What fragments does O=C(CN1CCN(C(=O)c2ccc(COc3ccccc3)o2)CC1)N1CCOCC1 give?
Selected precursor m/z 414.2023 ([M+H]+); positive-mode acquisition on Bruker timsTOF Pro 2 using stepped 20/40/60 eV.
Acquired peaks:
414.203 (999), 320.161 (190), 299.140 (499), 206.105 (803), 205.097 (178), 177.079 (125), 151.063 (419), 108.021 (231)
CCS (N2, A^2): 201.0
